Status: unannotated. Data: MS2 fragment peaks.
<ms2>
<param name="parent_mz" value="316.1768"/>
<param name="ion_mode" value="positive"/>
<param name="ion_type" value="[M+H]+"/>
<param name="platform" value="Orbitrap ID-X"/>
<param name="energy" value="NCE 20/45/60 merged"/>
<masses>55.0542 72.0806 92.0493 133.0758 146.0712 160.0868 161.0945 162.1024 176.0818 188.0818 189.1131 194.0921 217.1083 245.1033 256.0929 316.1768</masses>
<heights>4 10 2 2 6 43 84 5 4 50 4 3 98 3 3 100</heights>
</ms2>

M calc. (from [M+H]+): 316.1768 - 1.0073 = 315.1695 Da
12 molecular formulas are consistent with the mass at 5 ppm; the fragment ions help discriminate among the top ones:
C16H21N5O2 0.0 ppm, 99%
C8H23ClFN9O -0.9 ppm, 54%
C16H29NOS2 +1.5 ppm, 36%
C11H22ClN9 +2.7 ppm, 83%
C13H22FN5O3 -3.6 ppm, 35%
Going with C16H21N5O2 here - most fragments fit it, 0.0 ppm off, RDBE 9.
Annotated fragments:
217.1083 C11H13N4O+, loss of C5H9NO
188.0818 C10H10N3O+, loss of C6H12N2O
161.0945 C9H11N3+, loss of C7H11N2O2
160.0868 C9H10N3+, loss of C7H12N2O2
72.0806 C4H10N+, loss of C12H12N4O2
Pieces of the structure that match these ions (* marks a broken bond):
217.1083 *CN(*)C(=O)c1cc(C)nc2c1c(C)nn2C
188.0818 *C(=O)c1cc(C)nc2c1c(C)nn2C
161.0945 *c1cc(C)nc2c1c(C)nn2C
160.0868 *c1cc(C)nc2c1c(C)nn2C
The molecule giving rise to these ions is Cc1cc(C(=O)N2CC(=O)NCC2(C)C)c2c(C)nn(C)c2n1 (C16H21N5O2).
